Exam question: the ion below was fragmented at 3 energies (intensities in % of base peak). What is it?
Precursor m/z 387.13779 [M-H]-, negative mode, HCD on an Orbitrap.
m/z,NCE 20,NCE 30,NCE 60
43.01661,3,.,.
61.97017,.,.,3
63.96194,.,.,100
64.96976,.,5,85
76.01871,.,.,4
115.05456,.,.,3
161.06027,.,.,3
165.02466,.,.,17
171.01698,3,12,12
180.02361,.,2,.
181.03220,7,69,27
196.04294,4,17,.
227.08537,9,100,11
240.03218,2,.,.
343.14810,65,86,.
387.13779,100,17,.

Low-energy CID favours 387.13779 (C20H23N2O4S-), whereas high-energy CID favours 63.96194 (O2S-).
fragments: 343.14810 C19H23N2O2S-, 227.08537 C10H15N2O2S-, 196.04294 C9H10NO2S-, 181.03220 C9H9O2S-, 165.02466 C8H7NOS-, 64.96976 HO2S-, 63.96194 O2S-
formula: C20H24N2O4S
smiles: CN(C)C(CNS(=O)(=O)c1cc(C(=O)O)cc2c1CCC2)c1ccccc1
